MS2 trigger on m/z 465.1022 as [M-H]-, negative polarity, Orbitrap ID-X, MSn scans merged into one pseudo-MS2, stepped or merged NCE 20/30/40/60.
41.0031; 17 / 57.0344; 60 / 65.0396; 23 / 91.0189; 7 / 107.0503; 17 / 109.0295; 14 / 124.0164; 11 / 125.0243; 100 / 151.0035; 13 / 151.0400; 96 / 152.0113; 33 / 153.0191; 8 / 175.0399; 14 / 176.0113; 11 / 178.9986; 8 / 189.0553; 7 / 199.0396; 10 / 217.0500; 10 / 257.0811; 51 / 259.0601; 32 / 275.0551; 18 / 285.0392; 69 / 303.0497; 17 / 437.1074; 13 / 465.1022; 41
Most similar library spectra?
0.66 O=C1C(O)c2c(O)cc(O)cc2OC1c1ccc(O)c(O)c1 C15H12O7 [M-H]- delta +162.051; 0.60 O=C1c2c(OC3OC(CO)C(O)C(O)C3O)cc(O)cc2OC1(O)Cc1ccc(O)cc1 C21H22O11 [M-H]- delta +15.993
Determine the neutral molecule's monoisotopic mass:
466.1111
Proposed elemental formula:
C21H22O12
Any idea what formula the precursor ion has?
C21H21O12-
DBE:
11
